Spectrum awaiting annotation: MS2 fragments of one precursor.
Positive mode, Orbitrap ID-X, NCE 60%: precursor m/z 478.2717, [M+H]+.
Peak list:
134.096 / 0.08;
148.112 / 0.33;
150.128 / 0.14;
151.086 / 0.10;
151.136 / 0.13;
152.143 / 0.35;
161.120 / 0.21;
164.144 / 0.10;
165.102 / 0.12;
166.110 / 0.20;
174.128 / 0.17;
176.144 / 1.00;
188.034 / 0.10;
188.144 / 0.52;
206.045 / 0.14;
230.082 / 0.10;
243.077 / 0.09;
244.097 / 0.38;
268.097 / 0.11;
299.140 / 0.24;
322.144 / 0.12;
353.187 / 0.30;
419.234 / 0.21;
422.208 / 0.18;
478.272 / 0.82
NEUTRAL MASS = 477.2628
PRECURSOR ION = C28H36N3O4+
FRAGMENTS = 244.097 C14H14NO3+; 188.144 C13H18N+; 176.144 C12H18N+
FORMULA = C28H35N3O4
RDBE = 13
CLASS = Benzopyrans / 1-benzopyrans
GROUPS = lactam, ketone, tertiary amine, benzene ring, piperidine, piperazine, pyrrolidine
SMILES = CC1CCN2CC34CC5(C(=O)Nc6c5ccc5c6C(=O)CC(C)(C)O5)C(C)(C)C3CC12C(=O)N4C
